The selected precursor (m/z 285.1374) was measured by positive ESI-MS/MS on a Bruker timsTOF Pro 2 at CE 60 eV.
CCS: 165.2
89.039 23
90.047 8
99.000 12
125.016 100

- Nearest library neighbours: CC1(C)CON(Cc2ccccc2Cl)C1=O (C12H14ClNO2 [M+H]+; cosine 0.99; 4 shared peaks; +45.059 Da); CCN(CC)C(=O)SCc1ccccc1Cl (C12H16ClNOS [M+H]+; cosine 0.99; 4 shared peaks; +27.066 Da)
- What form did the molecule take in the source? [M+H]+
- Monoisotopic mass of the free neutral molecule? 284.1292
- Formula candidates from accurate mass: C11H24O6S (+2.7 ppm), C10H14F2N8 (-2.9 ppm), C14H21ClN2O2 (+3.4 ppm); 26 CHNOPSFCl formulas within 10 ppm
- Proposed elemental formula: C14H21ClN2O2
- Label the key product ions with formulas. 125.016 C7H6Cl+; 90.047 C7H6+; 89.039 C7H5+
- What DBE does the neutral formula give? 5
- Translate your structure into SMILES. CCN(Cc1ccccc1Cl)C(=O)CC(CN)CO
- What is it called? 4-amino-N-[(2-chlorophenyl)methyl]-N-ethyl-3-(hydroxymethyl)butanamide
